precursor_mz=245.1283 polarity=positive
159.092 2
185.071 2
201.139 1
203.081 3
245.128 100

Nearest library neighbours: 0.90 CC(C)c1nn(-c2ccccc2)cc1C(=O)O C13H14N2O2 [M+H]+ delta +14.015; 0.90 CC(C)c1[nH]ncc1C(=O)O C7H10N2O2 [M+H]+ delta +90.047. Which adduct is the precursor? [M+H]+. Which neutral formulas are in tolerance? C14H16N2O2 (-0.6 ppm), C6H18ClFN6O (-1.8 ppm), C11H20ClF3 (+1.9 ppm); 7 CHNOPSFCl formulas within 5 ppm. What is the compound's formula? C14H16N2O2. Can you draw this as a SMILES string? Cc1ccc(-n2ncc(C(=O)O)c2C(C)C)cc1. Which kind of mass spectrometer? Orbitrap ID-X. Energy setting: NCE 20%.
